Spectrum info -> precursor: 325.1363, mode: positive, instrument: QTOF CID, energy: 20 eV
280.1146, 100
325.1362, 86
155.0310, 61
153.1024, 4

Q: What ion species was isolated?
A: [M+H]+
Q: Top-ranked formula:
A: C16H18F2N2O3
Q: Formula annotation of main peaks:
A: 280.1146 C15H16F2NO2+; 155.0310 C8H5F2O+; 153.1024 C8H13N2O+
Q: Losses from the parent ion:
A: CH3NO (formamide (or NH3 + CO)) to 280.1146
Q: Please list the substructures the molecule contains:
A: amide; benzene ring; pyrrolidine; aryl fluoride
Q: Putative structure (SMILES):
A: Cc1cc(F)c(C(=O)N2CC3COCCC3(C(N)=O)C2)c(F)c1
